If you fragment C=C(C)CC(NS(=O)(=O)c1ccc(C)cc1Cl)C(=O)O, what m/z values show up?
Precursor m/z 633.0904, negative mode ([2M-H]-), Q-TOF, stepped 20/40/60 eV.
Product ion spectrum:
316.0422 100
188.9776 24
140.0276 2
190.9934 2
203.9865 2
